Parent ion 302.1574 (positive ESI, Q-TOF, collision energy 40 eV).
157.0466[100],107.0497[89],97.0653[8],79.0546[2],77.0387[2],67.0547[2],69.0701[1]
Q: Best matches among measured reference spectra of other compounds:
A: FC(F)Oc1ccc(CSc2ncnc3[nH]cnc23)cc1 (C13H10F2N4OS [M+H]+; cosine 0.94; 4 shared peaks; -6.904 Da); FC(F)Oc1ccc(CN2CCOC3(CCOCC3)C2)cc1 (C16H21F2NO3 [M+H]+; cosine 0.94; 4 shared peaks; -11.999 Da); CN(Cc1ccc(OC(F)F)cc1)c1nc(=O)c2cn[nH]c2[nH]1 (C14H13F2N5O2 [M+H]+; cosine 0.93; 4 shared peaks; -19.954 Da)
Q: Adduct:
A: [M+H]+
Q: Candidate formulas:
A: C12H22F3NO4 (+0.1 ppm), C15H21F2NO3 (+3.9 ppm), C8H24N5O5P (-4.6 ppm); 24 CHNOPSFCl formulas within 10 ppm
Q: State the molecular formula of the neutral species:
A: C15H21F2NO3
Q: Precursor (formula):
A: C15H22F2NO3+
Q: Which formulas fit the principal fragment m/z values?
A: 157.0466 C8H7F2O+; 107.0497 C7H7O+; 97.0653 C6H9O+
Q: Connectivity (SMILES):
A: CN(Cc1ccc(OC(F)F)cc1)C1(CO)CCOCC1
